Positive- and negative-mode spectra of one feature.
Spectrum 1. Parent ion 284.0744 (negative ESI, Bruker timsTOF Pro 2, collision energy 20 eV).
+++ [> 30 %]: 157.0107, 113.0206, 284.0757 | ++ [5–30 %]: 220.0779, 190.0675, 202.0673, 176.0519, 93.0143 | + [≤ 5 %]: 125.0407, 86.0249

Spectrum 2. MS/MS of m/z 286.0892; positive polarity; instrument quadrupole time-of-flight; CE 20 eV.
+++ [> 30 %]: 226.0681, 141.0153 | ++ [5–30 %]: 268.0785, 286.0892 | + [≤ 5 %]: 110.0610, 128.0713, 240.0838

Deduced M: 285.0817 from 284.0744 as [M-H]-, 285.0819 from 286.0892 as [M+H]+.
formula	C13H13F2NO4
fragments	from the [M+H]+ precursor, 268.0785 C13H12F2NO3+, 226.0681 C11H10F2NO2+, 141.0153 C7H3F2O+
smiles	O=C(O)CC1CN(C(=O)c2cc(F)ccc2F)CCO1
name	2-[4-(2,5-difluorobenzoyl)morpholin-2-yl]acetic acid
